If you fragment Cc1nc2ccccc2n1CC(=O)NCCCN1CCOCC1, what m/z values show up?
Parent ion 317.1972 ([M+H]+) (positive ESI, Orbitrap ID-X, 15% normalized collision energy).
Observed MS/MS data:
strong (>30%): 317.1972
medium (5-30%): 145.1335 173.0710
